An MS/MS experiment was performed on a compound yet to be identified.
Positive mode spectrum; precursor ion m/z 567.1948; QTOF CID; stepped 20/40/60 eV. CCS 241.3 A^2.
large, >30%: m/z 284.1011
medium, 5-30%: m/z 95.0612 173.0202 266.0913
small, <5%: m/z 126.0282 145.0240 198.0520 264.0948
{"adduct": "[2M+H]+", "formula": "C13H12F3N3O", "smiles": "Cc1n[nH]c(C)c1NC(=O)c1cccc(C(F)(F)F)c1", "name": "N-(3,5-dimethyl-1H-pyrazol-4-yl)-3-(trifluoromethyl)benzamide"}
